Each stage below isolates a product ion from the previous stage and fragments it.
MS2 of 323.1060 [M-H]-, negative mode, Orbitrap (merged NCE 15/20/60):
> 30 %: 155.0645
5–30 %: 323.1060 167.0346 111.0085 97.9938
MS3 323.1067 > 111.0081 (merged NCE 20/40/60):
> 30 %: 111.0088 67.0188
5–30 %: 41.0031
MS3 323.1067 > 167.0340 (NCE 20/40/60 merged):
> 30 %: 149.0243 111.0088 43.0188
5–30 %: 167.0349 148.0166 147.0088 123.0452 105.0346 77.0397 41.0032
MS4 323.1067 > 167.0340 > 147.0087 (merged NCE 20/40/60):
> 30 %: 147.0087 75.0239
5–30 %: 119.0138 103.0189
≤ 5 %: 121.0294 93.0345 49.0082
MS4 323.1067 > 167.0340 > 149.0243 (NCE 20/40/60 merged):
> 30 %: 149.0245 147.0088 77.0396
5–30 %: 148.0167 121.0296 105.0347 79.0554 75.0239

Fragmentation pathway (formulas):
C15H19N2O4S- -(C10H16N2OS)-> C5H3O3-
C15H19N2O4S- -(C7H12N2S)-> C8H7O4- -(H4O)-> C8H3O3-
C15H19N2O4S- -(C7H12N2S)-> C8H7O4- -(H2O)-> C8H5O3-
1. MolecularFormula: C15H20N2O4S
2. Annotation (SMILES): CC(C)(C)c1csc(NC(=O)C2C3CCC(O3)C2C(=O)O)n1
